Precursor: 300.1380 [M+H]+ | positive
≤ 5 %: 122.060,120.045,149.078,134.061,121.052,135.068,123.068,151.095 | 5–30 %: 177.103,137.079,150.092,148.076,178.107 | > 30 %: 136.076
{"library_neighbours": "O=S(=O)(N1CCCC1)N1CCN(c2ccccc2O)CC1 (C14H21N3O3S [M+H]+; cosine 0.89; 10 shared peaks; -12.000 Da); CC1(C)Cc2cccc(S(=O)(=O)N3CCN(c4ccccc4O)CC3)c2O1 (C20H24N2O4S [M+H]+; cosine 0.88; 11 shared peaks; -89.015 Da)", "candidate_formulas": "C13H21N3O3S (+1.2 ppm), C16H17F4N (+3.4 ppm), C8H16F3N7O2 (-3.5 ppm), C13H18FN3O4 (+8.7 ppm); 31 CHNOPSFCl formulas within 10 ppm", "formula": "C13H21N3O3S", "groups": "phenol, aniline nitrogen, sulfonamide, benzene ring, piperazine", "smiles": "CCN(C)S(=O)(=O)N1CCN(c2cccc(O)c2)CC1", "name": "N-ethyl-4-(3-hydroxyphenyl)-N-methylpiperazine-1-sulfonamide", "instrument": "Bruker timsTOF Pro 2", "collision_energy": "40 eV", "ccs": "165.8"}
